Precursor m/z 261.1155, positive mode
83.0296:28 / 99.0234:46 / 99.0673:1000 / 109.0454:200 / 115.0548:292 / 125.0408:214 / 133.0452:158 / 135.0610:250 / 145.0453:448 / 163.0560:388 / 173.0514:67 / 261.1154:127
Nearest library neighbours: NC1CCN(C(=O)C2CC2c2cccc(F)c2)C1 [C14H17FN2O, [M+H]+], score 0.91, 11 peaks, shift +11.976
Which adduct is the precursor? [M+H]+
exact_mass_neutral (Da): 260.1073
Molecular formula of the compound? C13H13FN4O
Exercise: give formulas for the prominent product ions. 163.0560 C10H8FO+; 145.0453 C10H6F+; 99.0673 C3H7N4+
Anything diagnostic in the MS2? 109.0454 = fluorobenzyl
Resolved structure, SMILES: Cn1cnnc1NC(=O)C1CC1c1ccc(F)cc1
Compound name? 2-(4-fluorophenyl)-N-(4-methyl-4H-1,2,4-triazol-3-yl)cyclopropane-1-carboxamide
Instrument: Bruker timsTOF Pro 2
Which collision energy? stepped 20/40/60 eV
Collision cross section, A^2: 166.2
